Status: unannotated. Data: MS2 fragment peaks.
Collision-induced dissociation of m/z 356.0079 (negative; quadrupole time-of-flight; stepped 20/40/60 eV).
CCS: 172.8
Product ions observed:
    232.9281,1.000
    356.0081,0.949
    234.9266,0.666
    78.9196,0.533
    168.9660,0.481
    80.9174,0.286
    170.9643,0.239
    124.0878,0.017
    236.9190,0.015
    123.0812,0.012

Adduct [M-H]- -> M = 356.0079 + 1.0073 = 357.0152 Da
The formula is C13H16BrN3O2S (+1.4 ppm, RDBE 7).
Fragment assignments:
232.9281 C7H6BrO2S-, loss of C6H9N3
168.9660 C7H6Br-, loss of C6H9N3O2S
78.9196 Br-, loss of C13H15N3O2S; bromide
Best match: Cc1cc(Br)ccc1S(=O)(=O)Nc1cc(C(C)C)n[nH]1 [C13H16BrN3O2S]
